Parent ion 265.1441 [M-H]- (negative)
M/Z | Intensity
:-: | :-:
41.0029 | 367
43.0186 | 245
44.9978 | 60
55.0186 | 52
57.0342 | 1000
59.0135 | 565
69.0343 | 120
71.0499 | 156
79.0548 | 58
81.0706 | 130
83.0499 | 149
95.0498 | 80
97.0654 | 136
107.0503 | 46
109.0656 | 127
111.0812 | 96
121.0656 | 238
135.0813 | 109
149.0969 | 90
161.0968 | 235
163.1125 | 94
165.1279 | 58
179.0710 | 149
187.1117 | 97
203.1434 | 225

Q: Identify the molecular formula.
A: C15H22O4
Q: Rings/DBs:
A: 5
Q: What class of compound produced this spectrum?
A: Organic oxygen compounds > Organooxygen compounds > Alcohols and polyols
Q: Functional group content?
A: carboxylic acid; ketone; alcohol
Q: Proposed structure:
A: C=C(C(=O)O)C1CCC2(C)CCC(O)C2(C(C)=O)C1
Q: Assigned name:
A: Cyperanic acid
Q: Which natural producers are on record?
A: Dittrichia viscosa
Q: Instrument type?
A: Orbitrap ID-X
Q: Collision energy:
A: NCE 60
